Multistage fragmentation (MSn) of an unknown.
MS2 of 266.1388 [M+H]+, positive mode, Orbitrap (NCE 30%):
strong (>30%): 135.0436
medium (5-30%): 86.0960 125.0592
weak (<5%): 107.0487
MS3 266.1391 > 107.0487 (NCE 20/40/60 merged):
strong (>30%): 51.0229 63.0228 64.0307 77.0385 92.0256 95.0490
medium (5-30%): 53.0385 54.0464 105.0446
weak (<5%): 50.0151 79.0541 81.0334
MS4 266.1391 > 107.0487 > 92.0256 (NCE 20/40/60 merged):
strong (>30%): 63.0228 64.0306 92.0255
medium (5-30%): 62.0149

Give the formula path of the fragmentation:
C14H20NO4+ -(C7H13NO3)-> C7H7O+ -(CH3)-> C6H4O+
Chemical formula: C14H19NO4. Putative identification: N-(3-methoxybenzoyl)leucine. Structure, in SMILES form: COc1cccc(C(=O)NC(CC(C)C)C(=O)O)c1.
